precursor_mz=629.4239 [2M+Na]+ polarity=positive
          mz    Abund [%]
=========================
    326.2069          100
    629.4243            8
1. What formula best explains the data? C15H25N7
2. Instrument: Bruker timsTOF Pro 2
3. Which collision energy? 20 eV
4. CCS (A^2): 253.2
